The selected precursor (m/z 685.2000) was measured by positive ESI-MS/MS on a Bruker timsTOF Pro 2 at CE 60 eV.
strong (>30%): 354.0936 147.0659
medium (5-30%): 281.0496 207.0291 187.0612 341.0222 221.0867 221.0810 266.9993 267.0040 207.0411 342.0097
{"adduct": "[2M+Na]+", "neutral_mass": "331.1056", "formula": "C17H17NO6", "fragments": "354.0936 C17H17NNaO6+, 207.0411 C12H8NaO2+, 207.0291 C10H7O5+", "groups": "carboxylic acid, amide, benzene ring, morpholine, furan", "smiles": "C1COC(C(=O)O)CN1C(=O)c1occc1COc1ccccc1"}
